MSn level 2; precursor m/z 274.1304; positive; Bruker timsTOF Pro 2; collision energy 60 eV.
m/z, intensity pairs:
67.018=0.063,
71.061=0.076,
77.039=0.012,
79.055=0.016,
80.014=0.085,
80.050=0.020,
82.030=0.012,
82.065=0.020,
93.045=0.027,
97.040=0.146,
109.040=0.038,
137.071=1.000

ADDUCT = [M+H]+
FORMULA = C13H15N5O2
SMILES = Cc1nccnc1C(=O)NCc1cc2n(n1)CCCO2
NAME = 3-methyl-N-({5H,6H,7H-pyrazolo[3,2-b][1,3]oxazin-2-yl}methyl)pyrazine-2-carboxamide
